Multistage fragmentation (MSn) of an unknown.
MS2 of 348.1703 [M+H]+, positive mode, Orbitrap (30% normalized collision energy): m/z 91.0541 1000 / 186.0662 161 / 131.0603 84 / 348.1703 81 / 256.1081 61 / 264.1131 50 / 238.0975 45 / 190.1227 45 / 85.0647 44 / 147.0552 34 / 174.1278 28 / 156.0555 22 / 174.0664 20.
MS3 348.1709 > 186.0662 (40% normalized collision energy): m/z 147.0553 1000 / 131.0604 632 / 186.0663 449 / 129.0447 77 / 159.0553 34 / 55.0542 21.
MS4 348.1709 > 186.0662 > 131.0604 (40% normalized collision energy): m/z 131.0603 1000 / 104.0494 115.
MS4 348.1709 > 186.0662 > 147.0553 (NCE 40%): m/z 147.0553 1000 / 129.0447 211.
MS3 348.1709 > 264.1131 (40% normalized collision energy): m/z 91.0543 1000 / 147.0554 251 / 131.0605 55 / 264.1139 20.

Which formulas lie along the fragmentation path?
C21H22N3O2+ -(C11H14O)-> C10H8N3O+ -(C2HNO)-> C8H7N2+
C21H22N3O2+ -(C11H14O)-> C10H8N3O+ -(C2HN)-> C8H7N2O+
C21H22N3O2+ -(C5H8O)-> C16H14N3O+
formula	C21H21N3O2
name	N-benzyl-N-[(oxolan-2-yl)methyl]-1,7-naphthyridine-8-carboxamide
smiles	O=C(c1nccc2cccnc12)N(Cc1ccccc1)CC1CCCO1
